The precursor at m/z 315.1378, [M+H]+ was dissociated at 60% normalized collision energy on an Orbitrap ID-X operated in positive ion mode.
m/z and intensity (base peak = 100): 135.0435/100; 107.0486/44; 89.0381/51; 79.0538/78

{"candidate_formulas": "C12H16F2N6O2 (+0.8 ppm), C13H20FN4O2P (-0.9 ppm), C14H22N2O4S (+1.6 ppm), C17H19ClN4 (+2.2 ppm), C8H23N6O3PS (+4.9 ppm); 25 CHNOPSFCl formulas within 5 ppm", "formula": "C14H22N2O4S", "fragments": "135.0435 C8H7O2+; 107.0486 C7H7O+; 89.0381 C7H5+; 79.0538 C6H7+", "smiles": "CCOC(=O)Cc1cccc(S(=O)(=O)NC(C)CCN)c1"}
